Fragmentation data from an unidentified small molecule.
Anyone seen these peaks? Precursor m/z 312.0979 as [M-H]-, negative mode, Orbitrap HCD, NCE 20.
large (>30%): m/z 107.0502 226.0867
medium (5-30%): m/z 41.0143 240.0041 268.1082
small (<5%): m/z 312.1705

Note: [M-H]- assumed; M = 312.0979 + 1.0073 = 313.1052 Da.
A 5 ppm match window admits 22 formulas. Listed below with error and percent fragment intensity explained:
C10H16N7O3P -0.2 ppm, 100%
C11H15F4N3O3 +0.7 ppm, 100%
C11H16ClN7O2 -0.7 ppm, 100%
C16H15N3O4 -3.4 ppm, 100%
Result: C16H15N3O4 (-3.4 ppm, RDBE 11). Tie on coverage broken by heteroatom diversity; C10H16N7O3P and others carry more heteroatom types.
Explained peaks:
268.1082 C15H14N3O2-, loss of carbon dioxide (CO2)
107.0502 C7H7O-, loss of C9H7N3O3
41.0143 CHN2-, loss of C15H13NO4
Formula C16H15N3O4 - structure NC(N)=Nc1ccc(C(=O)Oc2ccc(CC(=O)O)cc2)cc1.
Likely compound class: Phenylpropanoids and polyketides > Depsides and depsidones
